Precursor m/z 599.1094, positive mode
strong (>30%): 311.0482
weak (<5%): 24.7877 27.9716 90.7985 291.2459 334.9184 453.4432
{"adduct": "[2M+Na]+", "formula": "C11H16N2O3S2", "instrument": "Bruker timsTOF Pro 2", "collision_energy": "40 eV", "ccs": "232.1"}
